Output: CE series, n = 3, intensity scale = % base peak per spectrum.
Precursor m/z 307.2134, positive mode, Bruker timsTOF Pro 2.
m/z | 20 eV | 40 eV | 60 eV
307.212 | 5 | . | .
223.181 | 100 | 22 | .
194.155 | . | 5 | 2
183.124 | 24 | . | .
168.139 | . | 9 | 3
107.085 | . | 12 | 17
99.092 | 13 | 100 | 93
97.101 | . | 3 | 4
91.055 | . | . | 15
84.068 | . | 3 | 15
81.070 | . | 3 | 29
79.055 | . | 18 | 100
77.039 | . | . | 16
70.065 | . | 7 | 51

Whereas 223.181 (C13H23N2O+) is the most intense fragment under gentle conditions, 79.055 (C6H7+) prevails under harsh ones.
{"adduct": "[M+H]+", "fragments": "223.181 C13H23N2O+; 183.124 C8H15N4O+; 107.085 C8H11+; 99.092 C5H11N2+; 91.055 C7H7+; 84.068 C4H8N2+; 81.070 C6H9+; 79.055 C6H7+", "formula": "C16H26N4O2", "smiles": "Cc1nnc(CN2CCN(C(=O)CCC3CCCC3)CC2)o1", "name": "3-cyclopentyl-1-{4-[(5-methyl-1,3,4-oxadiazol-2-yl)methyl]piperazin-1-yl}propan-1-one"}
